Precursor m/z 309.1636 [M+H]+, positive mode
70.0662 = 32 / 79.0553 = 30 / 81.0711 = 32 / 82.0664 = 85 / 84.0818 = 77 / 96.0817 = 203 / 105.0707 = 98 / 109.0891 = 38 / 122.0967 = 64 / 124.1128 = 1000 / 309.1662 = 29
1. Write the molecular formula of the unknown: C16H24N2O2S
2. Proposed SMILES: O=S(=O)(CCc1ccccc1)NC1CCN(C2CC2)CC1
3. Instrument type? Bruker timsTOF Pro 2
4. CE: 40 eV
5. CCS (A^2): 167.6
